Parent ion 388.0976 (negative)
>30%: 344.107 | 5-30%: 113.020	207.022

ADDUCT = [M-H]-
NEUTRAL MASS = 389.1045
CANDIDATE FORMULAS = C18H19N3O5S (+0.9 ppm), C12H24ClN3O7S (+6.5 ppm), C13H23ClF2N3O4P (-8.7 ppm), C13H16F5N3O5 (+9.9 ppm); 147 CHNOPSFCl formulas within 10 ppm
FORMULA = C18H19N3O5S
FRAGMENTS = 344.107 C17H18N3O3S-; 207.022 C9H7N2O2S-
SMILES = COc1ccc(C)cc1N1CC(C(=O)NCc2nc(C(=O)O)cs2)CC1=O
NAME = 2-({[1-(2-methoxy-5-methylphenyl)-5-oxopyrrolidin-3-yl]formamido}methyl)-1,3-thiazole-4-carboxylic acid
INSTRUMENT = Bruker timsTOF Pro 2
COLLISION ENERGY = 20 eV
CCS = 202.0
